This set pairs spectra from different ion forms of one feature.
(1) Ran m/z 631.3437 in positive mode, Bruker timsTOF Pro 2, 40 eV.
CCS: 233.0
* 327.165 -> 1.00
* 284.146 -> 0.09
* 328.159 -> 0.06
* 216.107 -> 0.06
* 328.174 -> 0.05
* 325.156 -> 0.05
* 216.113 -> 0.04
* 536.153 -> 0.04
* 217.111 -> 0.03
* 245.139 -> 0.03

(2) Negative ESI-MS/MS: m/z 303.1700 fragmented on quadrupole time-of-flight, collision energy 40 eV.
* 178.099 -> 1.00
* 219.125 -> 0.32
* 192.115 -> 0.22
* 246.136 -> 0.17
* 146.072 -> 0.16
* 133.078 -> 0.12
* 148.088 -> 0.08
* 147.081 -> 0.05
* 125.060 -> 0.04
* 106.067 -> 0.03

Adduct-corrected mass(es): 304.1772 from 631.3437 as [2M+Na]+; 304.1773 from 303.1700 as [M-H]-.
FORMULA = C13H20N8O
FRAGMENTS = from the [2M+Na]+ precursor, 327.165 C13H20N8NaO+
SMILES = COCc1n[nH]c(C2CN(c3nnnn3C)CC2C2CC2)n1
